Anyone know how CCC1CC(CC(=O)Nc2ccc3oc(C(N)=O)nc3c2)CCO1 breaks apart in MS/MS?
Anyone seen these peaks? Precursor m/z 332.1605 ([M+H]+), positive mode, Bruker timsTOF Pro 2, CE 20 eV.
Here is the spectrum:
155.107; 22
178.062; 100
204.041; 10
314.151; 83
332.161; 60
